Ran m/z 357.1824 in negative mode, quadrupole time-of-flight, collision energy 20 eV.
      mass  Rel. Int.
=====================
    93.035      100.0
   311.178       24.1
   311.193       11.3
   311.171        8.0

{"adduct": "[M+HCOO]-", "neutral_mass": "312.1838", "precursor_ion": "C20H25N2O4-", "formula": "C19H24N2O2", "smiles": "CC(CCc1ccccc1)NC(=O)NCCOc1ccccc1"}
